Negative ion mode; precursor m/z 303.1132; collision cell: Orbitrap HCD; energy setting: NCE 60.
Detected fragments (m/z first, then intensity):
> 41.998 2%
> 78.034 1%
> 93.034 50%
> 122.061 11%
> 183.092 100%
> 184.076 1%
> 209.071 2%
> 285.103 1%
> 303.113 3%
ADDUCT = [M-H]-
PRECURSOR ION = C19H15N2O2-
FORMULA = C19H16N2O2
GROUPS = amide; phenol; benzene ring; pyridine
SMILES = N(C(=O)c1ccccc1O)c1ccc(Cc2ccncc2)cc1
